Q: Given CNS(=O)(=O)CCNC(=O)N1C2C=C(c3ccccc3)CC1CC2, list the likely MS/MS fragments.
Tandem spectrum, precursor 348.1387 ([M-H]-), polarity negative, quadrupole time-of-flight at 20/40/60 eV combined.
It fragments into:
msms <- data.frame(mz_array = c(92.989, 93.996, 108.012, 163.019, 303.113, 348.139),
  intensity_array = c(6, 46, 41, 90, 7, 100),
  ann = c("CH3NO2S-", "CH4NO2S-", "C2H6NO2S-", "C4H7N2O3S-", NA, "C17H22N3O3S-"))
CCS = 204.8
